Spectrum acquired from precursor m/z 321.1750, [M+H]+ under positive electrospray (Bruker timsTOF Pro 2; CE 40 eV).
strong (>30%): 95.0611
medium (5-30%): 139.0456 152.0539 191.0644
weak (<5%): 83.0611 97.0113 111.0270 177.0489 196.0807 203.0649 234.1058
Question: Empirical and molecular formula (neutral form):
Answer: C16H24N4OS
Question: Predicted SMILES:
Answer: CN(Cc1nccn1C)CC(c1cccs1)N1CCOCC1
